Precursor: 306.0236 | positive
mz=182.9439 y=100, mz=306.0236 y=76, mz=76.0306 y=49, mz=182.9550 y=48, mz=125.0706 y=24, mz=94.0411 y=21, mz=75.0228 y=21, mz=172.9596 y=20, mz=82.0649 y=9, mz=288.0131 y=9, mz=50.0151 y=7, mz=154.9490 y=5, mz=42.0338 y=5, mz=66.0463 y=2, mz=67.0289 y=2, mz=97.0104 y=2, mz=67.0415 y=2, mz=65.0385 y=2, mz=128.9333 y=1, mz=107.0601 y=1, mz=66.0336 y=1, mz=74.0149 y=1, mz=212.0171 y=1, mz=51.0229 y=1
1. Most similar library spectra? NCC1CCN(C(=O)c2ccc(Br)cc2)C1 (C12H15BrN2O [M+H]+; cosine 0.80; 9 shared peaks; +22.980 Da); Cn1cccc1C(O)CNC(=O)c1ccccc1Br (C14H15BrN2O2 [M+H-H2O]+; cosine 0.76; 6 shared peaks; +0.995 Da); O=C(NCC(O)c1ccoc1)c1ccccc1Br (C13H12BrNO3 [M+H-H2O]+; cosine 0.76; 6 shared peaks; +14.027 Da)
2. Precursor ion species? [M+H]+
3. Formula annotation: C13H12BrN3O
4. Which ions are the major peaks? 182.9439 C7H4BrO+; 76.0306 C6H4+; 75.0228 C6H3+
5. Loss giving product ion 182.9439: C6H9N3
6. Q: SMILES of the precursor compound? Cc1cc(C)nc(NC(=O)c2ccccc2Br)n1
7. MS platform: Orbitrap ID-X, MSn scans merged into one pseudo-MS2
8. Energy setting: NCE 20/40/45/60 merged
